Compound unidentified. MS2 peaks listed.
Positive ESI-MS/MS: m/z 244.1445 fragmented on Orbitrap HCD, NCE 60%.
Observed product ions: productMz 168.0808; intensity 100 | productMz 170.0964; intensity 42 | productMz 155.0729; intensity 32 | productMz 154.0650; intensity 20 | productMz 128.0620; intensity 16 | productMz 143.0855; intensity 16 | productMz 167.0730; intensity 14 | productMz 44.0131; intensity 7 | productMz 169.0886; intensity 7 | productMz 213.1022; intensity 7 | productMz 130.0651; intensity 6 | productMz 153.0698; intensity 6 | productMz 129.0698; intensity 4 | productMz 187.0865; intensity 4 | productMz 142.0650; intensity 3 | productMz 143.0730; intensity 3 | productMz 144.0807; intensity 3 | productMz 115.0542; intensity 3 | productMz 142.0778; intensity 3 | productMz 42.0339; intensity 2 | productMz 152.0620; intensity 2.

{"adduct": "[M+H]+", "formula": "C14H17N3O", "groups": "amide; secondary amine; benzene ring; indole", "smiles": "CNC1CCc2[nH]c3ccc(C(N)=O)cc3c2C1", "name": "Frovatriptan"}
